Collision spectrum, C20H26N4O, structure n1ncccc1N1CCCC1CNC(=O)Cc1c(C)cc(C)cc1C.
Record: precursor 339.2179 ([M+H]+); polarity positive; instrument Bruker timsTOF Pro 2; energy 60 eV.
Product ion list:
77.0390:4 79.0546:3 81.0452:9 91.0547:11 93.0452:2 93.0704:2 96.0561:5 103.0546:3 105.0703:25 107.0609:3 108.0561:40 115.0546:7 117.0702:7 118.0765:8 120.0561:36 131.0857:4 133.0657:5 133.1014:100 134.0715:27 162.1028:99
